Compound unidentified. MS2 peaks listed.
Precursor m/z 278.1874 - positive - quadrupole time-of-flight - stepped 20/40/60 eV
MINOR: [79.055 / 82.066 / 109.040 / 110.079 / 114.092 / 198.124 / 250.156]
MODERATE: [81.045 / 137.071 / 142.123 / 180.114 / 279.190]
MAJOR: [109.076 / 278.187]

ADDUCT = [M+H]+
FORMULA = C15H23N3O2
SMILES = CCn1cc(CC(=O)N2CCOCC2C2CCC2)cn1
NAME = 1-(3-cyclobutylmorpholin-4-yl)-2-(1-ethyl-1H-pyrazol-4-yl)ethan-1-one
